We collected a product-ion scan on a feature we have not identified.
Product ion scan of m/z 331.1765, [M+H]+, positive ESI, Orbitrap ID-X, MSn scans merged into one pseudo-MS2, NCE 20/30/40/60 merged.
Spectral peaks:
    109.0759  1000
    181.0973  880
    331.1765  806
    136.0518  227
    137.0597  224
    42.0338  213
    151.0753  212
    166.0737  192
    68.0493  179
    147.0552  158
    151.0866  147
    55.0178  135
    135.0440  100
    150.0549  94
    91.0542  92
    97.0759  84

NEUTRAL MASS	330.1692
PRECURSOR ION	C17H23N4O3+
FRAGMENTS	181.0973 C9H13N2O2+; 137.0597 C8H9O2+; 136.0518 C8H8O2+; 109.0759 C6H9N2+; 42.0338 C2H4N+
DIAGNOSTIC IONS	91.0542 = benzyl/tropylium
FORMULA	C17H22N4O3
RDBE	9
GROUPS	amide; methoxy; benzene ring; pyrazole
SMILES	COc1cccc(C=NNC(=O)CCc2c(C)n[nH]c2C)c1OC
